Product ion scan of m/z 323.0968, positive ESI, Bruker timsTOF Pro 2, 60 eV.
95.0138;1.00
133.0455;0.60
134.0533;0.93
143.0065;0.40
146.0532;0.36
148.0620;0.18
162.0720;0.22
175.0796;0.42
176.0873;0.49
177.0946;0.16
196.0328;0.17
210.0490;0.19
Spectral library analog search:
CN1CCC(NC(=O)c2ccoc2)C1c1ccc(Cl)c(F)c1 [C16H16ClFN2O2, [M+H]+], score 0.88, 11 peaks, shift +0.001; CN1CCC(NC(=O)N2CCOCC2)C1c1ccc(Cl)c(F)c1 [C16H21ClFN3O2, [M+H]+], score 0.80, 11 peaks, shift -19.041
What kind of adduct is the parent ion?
[M+H]+
Monoisotopic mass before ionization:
322.0884
Neutral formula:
C16H16ClFN2O2
Putative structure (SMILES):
c1(C(=O)NC2CCN(C)C2c2ccc(Cl)c(F)c2)ccco1
